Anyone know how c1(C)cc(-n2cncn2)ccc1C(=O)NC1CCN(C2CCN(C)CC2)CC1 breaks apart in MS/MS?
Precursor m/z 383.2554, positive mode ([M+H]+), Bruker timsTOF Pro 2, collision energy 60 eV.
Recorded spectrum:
peaks = {70.066: (0.09, "C4H8N+"), 82.065: (0.02, "C5H8N+"), 83.074: (0.05, "C5H9N+"), 96.082: (0.08, "C6H10N+"), 98.097: (1.00, "C6H12N+"), 104.050: (0.02, "C7H6N+"), 132.045: (0.03, "C8H6NO+"), 159.057: 0.02, 186.066: (0.08, "C10H8N3O+")}
Ion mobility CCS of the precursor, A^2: 202.7
